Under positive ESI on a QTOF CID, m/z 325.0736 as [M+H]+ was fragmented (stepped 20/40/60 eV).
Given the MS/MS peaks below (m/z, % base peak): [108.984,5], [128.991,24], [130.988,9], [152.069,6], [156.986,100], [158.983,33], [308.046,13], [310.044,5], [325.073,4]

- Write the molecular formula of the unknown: C13H13ClF4N2O
- Any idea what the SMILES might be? NC1CCC(C(F)(F)F)N(C(=O)c2ccc(Cl)cc2F)C1
